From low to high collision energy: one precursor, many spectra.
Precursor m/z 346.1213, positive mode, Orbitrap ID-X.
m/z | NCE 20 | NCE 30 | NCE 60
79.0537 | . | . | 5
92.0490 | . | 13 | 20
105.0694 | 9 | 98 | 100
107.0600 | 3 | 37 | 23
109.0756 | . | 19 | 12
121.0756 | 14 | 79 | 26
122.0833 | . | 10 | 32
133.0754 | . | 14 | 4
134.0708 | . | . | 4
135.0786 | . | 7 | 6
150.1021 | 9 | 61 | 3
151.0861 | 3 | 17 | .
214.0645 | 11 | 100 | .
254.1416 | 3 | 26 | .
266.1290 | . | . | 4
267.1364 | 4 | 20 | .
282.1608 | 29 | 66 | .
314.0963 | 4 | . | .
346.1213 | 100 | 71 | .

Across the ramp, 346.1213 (C17H20N3O3S+) is the base peak at the low end and 105.0694 (C8H9+) at the high end.
Adduct	[M+H]+
Fragments	267.1364 C16H17N3O+; 254.1416 C16H18N2O+; 214.0645 C8H12N3O2S+; 150.1021 C8H12N3+; 133.0754 C8H9N2+; 122.0833 C7H10N2+; 121.0756 C7H9N2+; 105.0694 C8H9+
Formula	C17H19N3O3S
Smiles	CC(C(=O)Nc1ccc2c(c1)N(C)S(=O)(=O)N2C)c1ccccc1
